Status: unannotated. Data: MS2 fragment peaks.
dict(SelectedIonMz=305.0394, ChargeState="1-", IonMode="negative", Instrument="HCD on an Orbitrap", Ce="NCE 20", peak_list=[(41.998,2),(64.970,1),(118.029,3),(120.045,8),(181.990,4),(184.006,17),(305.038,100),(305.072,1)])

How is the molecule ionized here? [M-H]-. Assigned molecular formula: C14H11FN2O3S. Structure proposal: O=C1Nc2ccccc2S(=O)(=O)N1Cc1ccc(F)cc1.
